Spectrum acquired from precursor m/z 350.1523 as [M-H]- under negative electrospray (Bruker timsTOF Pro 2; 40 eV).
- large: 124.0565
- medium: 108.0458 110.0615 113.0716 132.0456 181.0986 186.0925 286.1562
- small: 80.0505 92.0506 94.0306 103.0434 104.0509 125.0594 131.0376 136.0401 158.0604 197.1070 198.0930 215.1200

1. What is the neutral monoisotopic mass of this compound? 351.1594
2. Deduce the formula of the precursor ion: C17H21FN3O4-
3. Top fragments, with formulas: 286.1562 C16H20N3O2-, 186.0925 C12H12NO-, 181.0986 C9H13N2O2-, 124.0565 C7H7FN-, 110.0615 C6H8NO-
4. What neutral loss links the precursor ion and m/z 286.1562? CHFO2
5. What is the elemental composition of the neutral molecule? C17H22FN3O4
6. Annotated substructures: carboxylic acid; amide; urea; benzene ring; piperidine; aryl fluoride
7. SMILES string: c1c(NC(=O)C2CCN(C(=O)N(C)C)CC2)c(F)cc(C)c1C(=O)O
8. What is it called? 5-[1-(dimethylcarbamoyl)piperidine-4-amido]-4-fluoro-2-methylbenzoic acid
